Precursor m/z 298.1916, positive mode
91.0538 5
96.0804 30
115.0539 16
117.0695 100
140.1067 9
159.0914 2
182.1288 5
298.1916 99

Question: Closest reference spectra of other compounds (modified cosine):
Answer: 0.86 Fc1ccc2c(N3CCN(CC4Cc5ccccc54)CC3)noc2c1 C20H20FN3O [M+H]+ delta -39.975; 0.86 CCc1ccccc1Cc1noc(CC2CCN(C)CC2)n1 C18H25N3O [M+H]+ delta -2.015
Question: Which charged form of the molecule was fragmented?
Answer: [M+H]+
Question: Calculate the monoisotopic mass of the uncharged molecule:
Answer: 297.1841
Question: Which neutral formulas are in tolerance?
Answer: C10H25ClFN7 (-0.3 ppm), C18H23N3O (+0.7 ppm), C8H21F2N9O (+2.1 ppm), C15H24FN3O2 (-3.1 ppm); 6 CHNOPSFCl formulas within 5 ppm
Question: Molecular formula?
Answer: C18H23N3O
Question: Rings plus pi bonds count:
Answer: 9
Question: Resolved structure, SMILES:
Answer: C1CCNCC1CCc1nc(C2CCc3ccccc32)no1
Question: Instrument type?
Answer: Orbitrap ID-X
Question: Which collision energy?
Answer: stepped or merged NCE 20/30/45/60
